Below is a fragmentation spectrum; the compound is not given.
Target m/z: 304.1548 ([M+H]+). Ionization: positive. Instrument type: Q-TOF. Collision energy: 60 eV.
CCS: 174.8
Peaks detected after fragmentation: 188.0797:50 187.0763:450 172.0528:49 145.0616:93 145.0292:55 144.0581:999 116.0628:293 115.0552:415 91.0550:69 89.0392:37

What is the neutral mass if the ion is [M+H]+? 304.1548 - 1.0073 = 303.1475 Da.
23 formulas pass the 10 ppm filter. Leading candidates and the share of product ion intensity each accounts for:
C17H21NO4 +1.5 ppm, 94%
C11H22N5O3P +4.9 ppm, 81%
C10H18FN7O3 +6.6 ppm, 81%
Best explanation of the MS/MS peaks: C17H21NO4 (+1.5 ppm, RDBE 8).
Fragment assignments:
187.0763 C12H11O2+, loss of C5H11NO2
144.0581 C10H8O+, loss of C7H14NO3
116.0628 C9H8+, loss of C8H14NO4
115.0552 C9H7+, loss of C8H15NO4
91.0550 C7H7+, loss of C10H15NO4; benzyl/tropylium
Structural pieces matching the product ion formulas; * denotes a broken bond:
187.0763 *C(=O)c1coc2ccc(C(C)C)cc12
Formula C17H21NO4 - structure CC(C)c1ccc2occ(C(=O)N3CC(O)CC3CO)c2c1.
